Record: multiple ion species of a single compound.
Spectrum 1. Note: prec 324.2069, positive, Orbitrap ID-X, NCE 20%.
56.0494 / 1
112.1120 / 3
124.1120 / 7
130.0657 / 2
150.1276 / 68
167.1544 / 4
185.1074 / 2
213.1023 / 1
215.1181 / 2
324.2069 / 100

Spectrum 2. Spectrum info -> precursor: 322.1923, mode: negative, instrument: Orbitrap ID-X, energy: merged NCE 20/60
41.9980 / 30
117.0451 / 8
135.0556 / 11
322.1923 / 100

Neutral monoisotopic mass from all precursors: 323.1996 from 324.2069 as [M+H]+; 323.1996 from 322.1923 as [M-H]-.
What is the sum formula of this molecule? C20H25N3O. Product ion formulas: from the [M+H]+ precursor, 167.1544 C10H19N2+, 150.1276 C10H16N+, 124.1120 C8H14N+, 112.1120 C7H14N+. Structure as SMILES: O=C(Cc1c[nH]c2ccccc12)N1CC(N2CC3CCCC3C2)C1.
